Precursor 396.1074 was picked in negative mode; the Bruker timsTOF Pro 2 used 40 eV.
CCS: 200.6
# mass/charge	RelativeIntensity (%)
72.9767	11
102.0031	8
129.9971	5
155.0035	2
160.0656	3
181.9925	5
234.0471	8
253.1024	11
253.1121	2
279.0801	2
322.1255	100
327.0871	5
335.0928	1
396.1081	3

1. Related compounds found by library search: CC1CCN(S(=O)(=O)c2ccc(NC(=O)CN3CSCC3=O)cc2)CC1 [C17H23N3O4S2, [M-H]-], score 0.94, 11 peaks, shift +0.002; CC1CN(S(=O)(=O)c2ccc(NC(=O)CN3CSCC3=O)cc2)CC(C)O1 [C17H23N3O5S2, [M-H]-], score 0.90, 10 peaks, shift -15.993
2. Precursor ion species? [M-H]-
3. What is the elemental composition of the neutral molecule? C17H23N3O4S2
4. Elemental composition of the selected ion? C17H22N3O4S2-
5. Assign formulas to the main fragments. 322.1255 C15H20N3O3S-; 253.1024 C12H17N2O2S-; 234.0471 C11H10N2O2S-; 102.0031 C3H4NOS-; 72.9767 C2HOS-
6. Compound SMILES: O=C(CN1CSCC1=O)Nc1ccc(S(=O)(=O)N2CCCCCC2)cc1
